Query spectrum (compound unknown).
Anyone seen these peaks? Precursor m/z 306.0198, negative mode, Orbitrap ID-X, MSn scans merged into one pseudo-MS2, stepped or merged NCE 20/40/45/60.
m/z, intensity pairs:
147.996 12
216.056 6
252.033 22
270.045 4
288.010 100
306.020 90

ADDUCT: [M-H]-
NEUTRAL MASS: 307.0279
PRECURSOR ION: C14H10Cl2N3O-
FRAGMENTS: 288.010 C14H8Cl2N3-; 252.033 C14H7ClN3-; 147.996 C8H3ClN-
NEUTRAL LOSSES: H2O (water) to 288.010
FORMULA: C14H11Cl2N3O
RDBE: 10
GROUPS: amide; benzene ring; pyridine; aryl chloride
SMILES: CC(=NNC(=O)c1ccncc1)c1ccc(Cl)c(Cl)c1
